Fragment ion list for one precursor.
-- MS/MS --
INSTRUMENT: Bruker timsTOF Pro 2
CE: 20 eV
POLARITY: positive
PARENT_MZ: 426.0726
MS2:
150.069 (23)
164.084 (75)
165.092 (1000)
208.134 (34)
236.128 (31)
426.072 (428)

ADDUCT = [M+H]+
FORMULA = C19H21BrFNO4
SMILES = COc1ccc(CCN(C)C(=O)COc2ccc(F)cc2Br)cc1OC
